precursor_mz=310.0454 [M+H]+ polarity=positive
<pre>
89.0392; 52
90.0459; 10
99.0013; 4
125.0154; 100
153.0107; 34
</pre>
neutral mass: 309.0380
candidate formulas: C12H11ClF3NO3 (+0.5 ppm), C7H8F5N3O5 (-0.9 ppm), C10H13ClF5NS (+1.2 ppm), C13H12FN3OS2 (-8.0 ppm); 68 CHNOPSFCl formulas within 10 ppm
formula: C12H11ClF3NO3
fragments: 153.0107 C8H6ClO+, 125.0154 C7H6Cl+
smiles: Cc1cccc(C(=O)NC(CC(=O)O)C(F)(F)F)c1Cl
instrument: Bruker timsTOF Pro 2
collision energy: 60 eV
ccs: 156.9
